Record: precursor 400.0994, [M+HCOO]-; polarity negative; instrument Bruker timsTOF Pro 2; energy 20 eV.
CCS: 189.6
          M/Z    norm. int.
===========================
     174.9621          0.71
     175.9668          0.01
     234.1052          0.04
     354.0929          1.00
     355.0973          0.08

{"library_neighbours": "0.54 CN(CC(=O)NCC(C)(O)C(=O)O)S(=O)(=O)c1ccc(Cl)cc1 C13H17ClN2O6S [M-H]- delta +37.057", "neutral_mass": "355.1009", "formula": "C17H22ClNO3S", "name": "3-(4-chlorobenzenesulfonyl)-N-[2-(cyclohex-1-en-1-yl)ethyl]propanamide", "smiles": "O=C(CCS(=O)(=O)c1ccc(Cl)cc1)NCCC1=CCCCC1"}
